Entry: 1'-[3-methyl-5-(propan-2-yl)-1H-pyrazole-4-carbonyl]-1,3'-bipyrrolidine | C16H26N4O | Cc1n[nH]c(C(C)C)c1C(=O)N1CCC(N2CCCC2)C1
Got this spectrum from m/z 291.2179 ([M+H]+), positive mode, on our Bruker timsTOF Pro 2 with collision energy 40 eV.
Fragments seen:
95.061(3) | 113.108(15) | 123.056(9) | 123.093(7) | 133.077(7) | 136.064(3) | 141.140(17) | 151.087(100)
